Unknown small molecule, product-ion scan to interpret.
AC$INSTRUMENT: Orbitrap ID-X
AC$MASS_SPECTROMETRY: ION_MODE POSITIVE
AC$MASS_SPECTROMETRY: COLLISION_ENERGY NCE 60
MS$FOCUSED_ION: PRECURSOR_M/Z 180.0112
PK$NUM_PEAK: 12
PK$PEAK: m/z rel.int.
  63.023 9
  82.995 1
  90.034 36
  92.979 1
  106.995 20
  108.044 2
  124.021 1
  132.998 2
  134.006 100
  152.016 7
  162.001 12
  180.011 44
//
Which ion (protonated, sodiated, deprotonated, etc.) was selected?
[M+H]+
Empirical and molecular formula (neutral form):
C8H5NO2S
Connectivity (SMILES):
O=C(O)c1csc2cccnc12
